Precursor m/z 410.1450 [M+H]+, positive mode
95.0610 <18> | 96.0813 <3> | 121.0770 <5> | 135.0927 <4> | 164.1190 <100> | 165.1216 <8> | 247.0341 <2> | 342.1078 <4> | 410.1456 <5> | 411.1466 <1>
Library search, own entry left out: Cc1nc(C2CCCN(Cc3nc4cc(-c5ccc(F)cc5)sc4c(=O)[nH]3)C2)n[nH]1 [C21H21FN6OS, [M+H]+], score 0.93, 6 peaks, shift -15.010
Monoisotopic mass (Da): 409.1373
Which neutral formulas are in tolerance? C21H20FN5OS (+1.1 ppm), C16H24FNO10 (-1.7 ppm), C18H24N3O6P (-6.2 ppm), C20H28ClN3S2 (-8.8 ppm), C15H27N3O6S2 (+8.8 ppm); 156 CHNOPSFCl formulas within 10 ppm
What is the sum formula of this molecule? C21H20FN5OS
MS2 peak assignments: 342.1078 C18H17FN3OS+
rdbe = 14
Write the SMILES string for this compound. O=c1[nH]c(CN2CCCC(c3ncc[nH]3)C2)nc2cc(-c3ccc(F)cc3)sc12
Which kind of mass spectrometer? Bruker timsTOF Pro 2
Which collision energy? 40 eV
CCS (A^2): 200.1
